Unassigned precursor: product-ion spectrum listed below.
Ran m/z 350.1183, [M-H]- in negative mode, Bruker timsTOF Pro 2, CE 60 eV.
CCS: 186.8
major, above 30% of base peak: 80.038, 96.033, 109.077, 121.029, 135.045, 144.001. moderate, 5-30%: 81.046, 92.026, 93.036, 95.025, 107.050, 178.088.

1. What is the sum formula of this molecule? C16H21N3O4S
2. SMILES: CCn1cc(S(=O)(=O)N2CCOC(c3cccc(O)c3)C2)nc1C
